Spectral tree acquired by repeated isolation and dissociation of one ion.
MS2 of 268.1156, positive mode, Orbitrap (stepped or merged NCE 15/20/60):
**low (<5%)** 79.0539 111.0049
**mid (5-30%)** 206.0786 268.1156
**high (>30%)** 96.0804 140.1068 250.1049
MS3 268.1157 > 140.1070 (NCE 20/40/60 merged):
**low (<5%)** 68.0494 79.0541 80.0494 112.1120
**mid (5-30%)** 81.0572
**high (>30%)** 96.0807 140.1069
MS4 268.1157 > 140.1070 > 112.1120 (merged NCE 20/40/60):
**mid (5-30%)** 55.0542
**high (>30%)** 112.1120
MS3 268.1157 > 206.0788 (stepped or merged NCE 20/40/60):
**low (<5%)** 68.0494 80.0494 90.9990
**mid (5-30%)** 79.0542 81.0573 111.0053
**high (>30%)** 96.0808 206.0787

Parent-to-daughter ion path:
C11H17F3NO3+ -(C3H3F3O2)-> C8H14NO+ -(CO)-> C7H14N+
C11H17F3NO3+ -(C2H6O2)-> C9H11F3NO+
Precursor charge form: [M+H]+. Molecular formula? C11H16F3NO3. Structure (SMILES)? O=C(O)CCC1CCCN(C(=O)CC(F)(F)F)C1.
